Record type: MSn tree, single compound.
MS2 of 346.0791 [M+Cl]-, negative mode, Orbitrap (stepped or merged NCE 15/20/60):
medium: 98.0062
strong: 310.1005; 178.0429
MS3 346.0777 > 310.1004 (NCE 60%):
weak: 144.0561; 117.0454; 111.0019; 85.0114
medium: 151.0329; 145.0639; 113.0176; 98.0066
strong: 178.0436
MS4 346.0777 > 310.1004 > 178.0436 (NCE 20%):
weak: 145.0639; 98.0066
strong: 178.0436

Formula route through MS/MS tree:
C17H17ClN3OS- -(ClH)-> C17H16N3OS- -(C9H8O)-> C8H8N3S-
Formula	C17H17N3OS
Smiles	Cc1sc(-c2ccn[nH]2)cc1NC(=O)CCc1ccccc1
Name	N-[2-METHYL-5-(1H-PYRAZOL-5-YL)THIOPHEN-3-YL]-3-PHENYLPROPANAMIDE
